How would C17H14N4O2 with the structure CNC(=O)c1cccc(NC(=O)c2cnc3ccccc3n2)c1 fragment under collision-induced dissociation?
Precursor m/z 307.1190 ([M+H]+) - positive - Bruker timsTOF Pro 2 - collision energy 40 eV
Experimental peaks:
x=102.0347 y=15; x=106.0658 y=3; x=129.0456 y=100; x=133.0771 y=4; x=221.0715 y=8; x=248.0826 y=5; x=276.0775 y=5; x=289.1093 y=4
CCS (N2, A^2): 179.4
